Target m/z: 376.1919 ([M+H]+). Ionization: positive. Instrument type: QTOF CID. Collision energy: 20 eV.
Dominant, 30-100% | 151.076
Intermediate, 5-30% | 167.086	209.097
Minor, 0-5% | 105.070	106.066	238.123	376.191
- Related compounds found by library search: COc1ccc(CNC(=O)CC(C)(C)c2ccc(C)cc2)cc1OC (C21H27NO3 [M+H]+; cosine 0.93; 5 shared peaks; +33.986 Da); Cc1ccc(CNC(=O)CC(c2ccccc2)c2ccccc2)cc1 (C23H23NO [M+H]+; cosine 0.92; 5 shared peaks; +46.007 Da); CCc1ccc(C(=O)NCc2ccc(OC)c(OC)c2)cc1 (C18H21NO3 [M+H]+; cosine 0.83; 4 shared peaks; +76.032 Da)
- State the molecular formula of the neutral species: C24H25NO3
- How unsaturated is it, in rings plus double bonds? 13
- Structure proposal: COc1ccc(CNC(=O)CC(c2ccccc2)c2ccccc2)cc1OC
